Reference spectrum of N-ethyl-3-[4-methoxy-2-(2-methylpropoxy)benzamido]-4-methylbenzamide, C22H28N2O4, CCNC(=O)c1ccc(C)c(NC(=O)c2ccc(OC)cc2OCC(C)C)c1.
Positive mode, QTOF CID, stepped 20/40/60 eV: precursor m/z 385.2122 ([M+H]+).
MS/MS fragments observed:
Product m/z	385.2134	340.1554	329.1508	284.0927	207.1025	179.1177	151.0396	134.0607	108.0814	106.0655	95.0495	93.0579
Height	47	48	58	46	29	34	100	34	30	10	8	5
CCS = 201.3
